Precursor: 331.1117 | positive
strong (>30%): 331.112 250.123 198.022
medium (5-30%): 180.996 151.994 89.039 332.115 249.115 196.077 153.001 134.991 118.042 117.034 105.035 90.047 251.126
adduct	[M+H]+
formula	C17H18N2O3S
fragments	250.123 C17H16NO+; 249.115 C17H15NO+; 198.022 C8H8NO3S+; 180.996 C8H5O3S+; 153.001 C7H5O2S+; 151.994 C7H4O2S+; 134.991 C7H3OS+; 89.039 C7H5+
diagnostic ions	105.035 = benzoyl
smiles	Cc1ccc(S(N)(=O)=O)c(C(=O)N2CCc3c(C)cccc32)c1
instrument	Bruker timsTOF Pro 2
collision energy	stepped 20/40/60 eV
ccs	180.2
